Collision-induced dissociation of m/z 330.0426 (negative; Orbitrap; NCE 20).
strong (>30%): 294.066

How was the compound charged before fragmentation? [M+Cl]-
Neutral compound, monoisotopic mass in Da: 295.0733
Parent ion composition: C14H9ClF4N3-
Can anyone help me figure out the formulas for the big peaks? 294.066 C14H8F4N3-
Write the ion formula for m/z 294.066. C14H8F4N3-
Which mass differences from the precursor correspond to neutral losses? ClH (hydrogen chloride) to 294.066
What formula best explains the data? C14H9F4N3
Rings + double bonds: 10
Functional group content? nitrile; benzene ring; pyridine; trifluoromethyl; aryl fluoride
Any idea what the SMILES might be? N#Cc1ccc(NCc2cc(F)cc(C(F)(F)F)c2)cn1
